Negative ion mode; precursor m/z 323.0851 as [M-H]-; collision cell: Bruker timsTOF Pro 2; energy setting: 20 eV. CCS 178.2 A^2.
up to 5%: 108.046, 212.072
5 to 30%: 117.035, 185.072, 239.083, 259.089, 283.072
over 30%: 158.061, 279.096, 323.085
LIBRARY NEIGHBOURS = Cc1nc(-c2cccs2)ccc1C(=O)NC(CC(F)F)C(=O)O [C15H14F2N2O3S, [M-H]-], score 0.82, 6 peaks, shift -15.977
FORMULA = C15H14F2N2O4
NEUTRAL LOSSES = CO2 (carbon dioxide) to 279.096
NAME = 4,4-difluoro-2-[(4-methyl-2-phenyl-1,3-oxazol-5-yl)formamido]butanoic acid
SMILES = Cc1nc(-c2ccccc2)oc1C(=O)NC(CC(F)F)C(=O)O
